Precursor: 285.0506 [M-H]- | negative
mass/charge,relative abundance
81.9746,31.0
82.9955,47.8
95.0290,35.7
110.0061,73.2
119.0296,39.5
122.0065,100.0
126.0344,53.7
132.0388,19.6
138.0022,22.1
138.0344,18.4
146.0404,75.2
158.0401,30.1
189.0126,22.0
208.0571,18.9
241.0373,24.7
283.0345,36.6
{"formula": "C15H11FN2OS", "fragments": "189.0126 C9H5N2OS-; 119.0296 C8H4F-", "groups": "benzene ring, thiophene, pyrimidine, aryl fluoride", "smiles": "Cc1csc2[nH]c(C=Cc3cccc(F)c3)nc(=O)c12", "instrument": "Bruker timsTOF Pro 2", "collision_energy": "60 eV", "ccs": "167.2"}
